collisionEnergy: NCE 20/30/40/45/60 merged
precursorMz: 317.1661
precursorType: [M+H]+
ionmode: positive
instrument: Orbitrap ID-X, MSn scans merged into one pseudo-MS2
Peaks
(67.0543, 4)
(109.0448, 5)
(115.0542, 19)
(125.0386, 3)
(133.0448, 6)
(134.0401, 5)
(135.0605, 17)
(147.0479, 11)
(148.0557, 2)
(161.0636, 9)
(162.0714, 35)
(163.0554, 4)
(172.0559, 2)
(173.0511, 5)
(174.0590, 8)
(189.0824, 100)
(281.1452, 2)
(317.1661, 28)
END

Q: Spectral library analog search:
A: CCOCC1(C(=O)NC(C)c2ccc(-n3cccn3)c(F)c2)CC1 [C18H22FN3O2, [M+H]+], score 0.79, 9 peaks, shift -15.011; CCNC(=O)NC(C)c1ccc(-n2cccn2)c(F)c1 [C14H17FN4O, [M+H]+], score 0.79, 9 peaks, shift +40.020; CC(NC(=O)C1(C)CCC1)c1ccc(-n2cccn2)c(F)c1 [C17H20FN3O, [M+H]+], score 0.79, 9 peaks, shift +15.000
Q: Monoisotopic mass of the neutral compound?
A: 316.1587
Q: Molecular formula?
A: C18H21FN2O2
Q: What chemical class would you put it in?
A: Isoindoles
Q: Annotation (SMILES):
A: C(C(O)C1CCC(O)CC1)C1c2c(F)cccc2-c2cncn21
